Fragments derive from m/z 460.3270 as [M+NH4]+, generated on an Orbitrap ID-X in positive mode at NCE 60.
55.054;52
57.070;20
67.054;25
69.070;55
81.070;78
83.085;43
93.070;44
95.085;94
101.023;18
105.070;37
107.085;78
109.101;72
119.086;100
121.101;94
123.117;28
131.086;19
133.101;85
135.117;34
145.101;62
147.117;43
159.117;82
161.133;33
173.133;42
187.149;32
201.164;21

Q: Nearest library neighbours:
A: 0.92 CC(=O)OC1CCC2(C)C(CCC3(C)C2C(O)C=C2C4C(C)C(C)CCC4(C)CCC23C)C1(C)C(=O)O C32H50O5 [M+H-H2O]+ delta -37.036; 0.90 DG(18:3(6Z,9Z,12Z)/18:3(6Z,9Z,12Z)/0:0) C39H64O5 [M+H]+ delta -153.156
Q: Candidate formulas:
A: C24H42O7 (+0.3 ppm), C15H36F2N10O3 (-1.8 ppm), C18H43N4O6P (+2.6 ppm); 31 CHNOPSFCl formulas within 5 ppm
Q: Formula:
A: C24H42O7
Q: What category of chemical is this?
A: Diterpenoids
Q: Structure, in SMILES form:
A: CC(CCOC(=O)CCC(=O)O)CCC1(C)C(C)CCC2(C)C1CC(O)C(O)C2(C)O
